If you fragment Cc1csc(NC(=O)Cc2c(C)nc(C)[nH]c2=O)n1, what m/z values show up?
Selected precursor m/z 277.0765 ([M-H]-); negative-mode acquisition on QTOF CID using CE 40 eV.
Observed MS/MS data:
INTENSE (> 30 %): [135.0571 [C7H7N2O-] 163.0513 [C8H7N2O2-]]
MODERATE (5–30 %): [113.0182 [C4H5N2S-]]
FAINT (≤ 5 %): [97.9941 [C3H2N2S-]]
CCS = 166.2
